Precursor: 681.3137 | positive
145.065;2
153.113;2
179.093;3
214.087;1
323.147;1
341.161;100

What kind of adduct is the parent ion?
[2M+H]+
Neutral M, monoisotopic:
340.1535
Identify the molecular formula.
C18H20N4O3
Assigned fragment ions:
341.161 C18H21N4O3+
Ring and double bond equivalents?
11
What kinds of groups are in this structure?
lactone; amide; benzene ring
Q: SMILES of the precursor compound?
CCc1nnc2n1CCN(C(=O)C1(C)Cc3ccccc3C(=O)O1)C2
MS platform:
Bruker timsTOF Pro 2
Energy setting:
stepped 20/40/60 eV
CCS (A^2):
244.3
